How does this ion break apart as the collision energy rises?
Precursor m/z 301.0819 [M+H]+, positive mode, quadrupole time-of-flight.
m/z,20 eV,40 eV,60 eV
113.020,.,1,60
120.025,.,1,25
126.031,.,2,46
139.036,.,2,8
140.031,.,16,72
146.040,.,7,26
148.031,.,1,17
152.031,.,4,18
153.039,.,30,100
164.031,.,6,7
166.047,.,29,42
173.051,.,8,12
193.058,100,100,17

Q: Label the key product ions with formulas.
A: 193.058 C10H7F2N2+, 173.051 C10H6FN2+, 146.040 C9H5FN+, 113.020 C6H3F2+
Q: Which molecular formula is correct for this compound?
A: C13H14F2N2O2S
Q: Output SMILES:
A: COCCS(=O)Cc1ccn(-c2ccc(F)cc2F)n1
Q: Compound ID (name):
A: 1-(2,4-difluorophenyl)-3-[(2-methoxyethanesulfinyl)methyl]-1H-pyrazole
